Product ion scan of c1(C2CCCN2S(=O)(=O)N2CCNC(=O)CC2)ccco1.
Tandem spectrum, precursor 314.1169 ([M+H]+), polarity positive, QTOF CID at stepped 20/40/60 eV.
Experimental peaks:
MZ: [70.0655, 77.0388, 86.0603, 91.0548, 93.0703, 97.0768, 98.0605, 103.0551, 115.0874, 121.0657, 135.0232, 246.0914]
RelativeIntensity: [20, 41, 45, 33, 31, 23, 21, 41, 52, 100, 43, 50]
label: ["C4H8N+", "C6H5+", "C4H8NO+", "C7H7+", "C7H9+", "C5H9N2+", "C5H8NO+", "C8H7+", "C5H11N2O+", "C8H9O+", null, "C9H16N3O3S+"]
CCS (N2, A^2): 161.9
